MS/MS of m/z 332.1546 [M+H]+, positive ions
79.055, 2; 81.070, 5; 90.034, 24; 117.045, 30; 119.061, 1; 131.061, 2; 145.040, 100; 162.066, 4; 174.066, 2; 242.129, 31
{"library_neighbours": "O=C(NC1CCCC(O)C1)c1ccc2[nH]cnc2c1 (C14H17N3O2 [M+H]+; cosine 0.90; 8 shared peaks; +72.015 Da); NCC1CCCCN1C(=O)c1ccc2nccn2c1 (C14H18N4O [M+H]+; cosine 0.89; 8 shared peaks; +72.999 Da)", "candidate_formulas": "C11H24F2N3O4P (+0.2 ppm), C11H25NO10 (-1.6 ppm), C10H20F3N5O4 (+1.8 ppm), C16H21N5OS (+1.9 ppm), C18H22ClN3O (+6.6 ppm); 42 CHNOPSFCl formulas within 10 ppm", "formula": "C16H21N5OS", "groups": "amide; thioether; benzene ring", "smiles": "CCSC1CCCCN(C(=O)c2cccc(-n3cnnn3)c2)C1", "instrument": "Bruker timsTOF Pro 2", "collision_energy": "20/40/60 eV combined"}
